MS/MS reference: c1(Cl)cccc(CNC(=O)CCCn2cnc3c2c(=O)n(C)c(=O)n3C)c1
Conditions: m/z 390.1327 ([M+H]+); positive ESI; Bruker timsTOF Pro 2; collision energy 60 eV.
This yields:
mz | 89.0388 | 125.0158 | 137.0720 | 164.0814 | 192.0776
INTENSITY | 6 | 100 | 7 | 3 | 8
ion | C7H5+ | C7H6Cl+ | - | - | C9H10N3O2+
